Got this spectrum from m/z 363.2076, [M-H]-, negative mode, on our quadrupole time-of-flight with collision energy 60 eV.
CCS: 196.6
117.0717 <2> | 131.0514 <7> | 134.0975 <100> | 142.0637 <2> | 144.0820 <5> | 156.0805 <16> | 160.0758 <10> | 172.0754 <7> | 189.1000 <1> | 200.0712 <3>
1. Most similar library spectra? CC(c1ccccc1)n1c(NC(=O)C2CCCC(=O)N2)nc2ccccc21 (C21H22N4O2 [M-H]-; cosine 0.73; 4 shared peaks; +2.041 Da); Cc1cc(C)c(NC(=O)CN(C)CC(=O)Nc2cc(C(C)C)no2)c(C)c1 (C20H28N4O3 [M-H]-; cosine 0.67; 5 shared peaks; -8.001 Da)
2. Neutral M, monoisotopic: 364.2151
3. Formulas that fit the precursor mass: C13H26F2N8O2 (+0.5 ppm), C23H28N2O2 (-0.6 ppm), C18H29ClN6 (+1.8 ppm), C17H34Cl2N4 (-3.2 ppm), C21H27F3N2 (+6.2 ppm); 33 CHNOPSFCl formulas within 10 ppm
4. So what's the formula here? C23H28N2O2
5. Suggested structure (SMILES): Cc1cccc(C2(C(=O)NCC(=O)Nc3c(C)cc(C)cc3C)CCC2)c1
